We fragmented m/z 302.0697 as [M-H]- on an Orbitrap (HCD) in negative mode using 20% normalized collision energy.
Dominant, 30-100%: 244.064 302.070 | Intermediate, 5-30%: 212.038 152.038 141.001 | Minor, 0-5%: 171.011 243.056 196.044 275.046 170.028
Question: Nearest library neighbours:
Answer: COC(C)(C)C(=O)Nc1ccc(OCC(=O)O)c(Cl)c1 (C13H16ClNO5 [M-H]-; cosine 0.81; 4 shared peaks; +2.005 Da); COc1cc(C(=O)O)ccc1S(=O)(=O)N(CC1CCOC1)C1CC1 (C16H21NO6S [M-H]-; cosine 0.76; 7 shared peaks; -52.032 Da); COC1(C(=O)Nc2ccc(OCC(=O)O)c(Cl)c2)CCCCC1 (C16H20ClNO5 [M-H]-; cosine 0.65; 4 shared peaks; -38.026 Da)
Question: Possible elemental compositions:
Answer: C10H15Cl2N7 (+1.2 ppm), C12H17NO6S (-2.2 ppm), C8H13F4N5OS (-2.4 ppm), C7H16Cl2FN7O (-2.5 ppm); 22 CHNOPSFCl formulas within 5 ppm
Question: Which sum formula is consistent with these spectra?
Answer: C12H17NO6S
Question: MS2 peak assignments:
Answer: 244.064 C10H14NO4S-; 212.038 C9H10NO3S-; 152.038 C4H10NO3S-
Question: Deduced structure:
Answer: COCCN(C)S(=O)(=O)c1ccc(C(=O)O)cc1OC
